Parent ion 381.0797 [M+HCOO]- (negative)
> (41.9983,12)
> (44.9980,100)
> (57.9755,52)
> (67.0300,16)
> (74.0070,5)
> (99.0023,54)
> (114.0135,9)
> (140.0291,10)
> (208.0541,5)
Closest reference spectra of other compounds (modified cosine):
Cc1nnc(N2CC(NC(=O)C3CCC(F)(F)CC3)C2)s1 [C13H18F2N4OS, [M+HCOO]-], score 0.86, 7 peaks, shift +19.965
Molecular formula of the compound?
C15H17ClN4OS
Best-matching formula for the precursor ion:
C16H18ClN4O3S-
Proposed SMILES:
Cc1nnc(N2CC(NC(=O)CCc3cccc(Cl)c3)C2)s1
MS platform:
Orbitrap ID-X
CE:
NCE 60%
